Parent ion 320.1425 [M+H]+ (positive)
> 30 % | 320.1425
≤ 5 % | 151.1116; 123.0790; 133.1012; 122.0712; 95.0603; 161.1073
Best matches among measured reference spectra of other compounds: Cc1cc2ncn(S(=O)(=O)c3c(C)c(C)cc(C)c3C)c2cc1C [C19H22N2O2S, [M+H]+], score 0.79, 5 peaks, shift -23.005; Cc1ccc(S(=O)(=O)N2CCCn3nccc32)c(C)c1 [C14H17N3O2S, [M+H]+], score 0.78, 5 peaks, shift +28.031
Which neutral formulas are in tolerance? C16H21N3O2S (-0.7 ppm), C10H20F3N3O5 (-0.9 ppm), C12H24ClF2NO4 (-3.0 ppm), C9H24ClFN5O2P (+3.8 ppm); 22 CHNOPSFCl formulas within 5 ppm
Formula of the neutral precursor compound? C16H21N3O2S
PRECURSOR_FORMULA: C16H22N3O2S+
From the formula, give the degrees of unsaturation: 8
Structure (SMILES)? Cc1cc(C)c(C)c(S(=O)(=O)N2CCc3nc[nH]c3C2)c1C
So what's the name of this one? 5-(2,3,5,6-TETRAMETHYLBENZENESULFONYL)-1H,4H,5H,6H,7H-IMIDAZO[4,5-C]PYRIDINE
Instrument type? Orbitrap ID-X
Collision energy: 20% (normalized)
